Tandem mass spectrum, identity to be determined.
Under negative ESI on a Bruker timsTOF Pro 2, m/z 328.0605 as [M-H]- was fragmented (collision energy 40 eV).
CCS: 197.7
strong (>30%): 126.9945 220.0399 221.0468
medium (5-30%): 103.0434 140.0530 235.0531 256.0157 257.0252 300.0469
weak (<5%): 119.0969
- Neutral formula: C15H12ClN5O2
- What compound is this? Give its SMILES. COc1ccc(C(=O)Nc2cccc(-c3nnn[nH]3)c2)c(Cl)c1
- Identify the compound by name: 2-chloro-4-methoxy-N-[3-(1H-1,2,3,4-tetrazol-5-yl)phenyl]benzamide
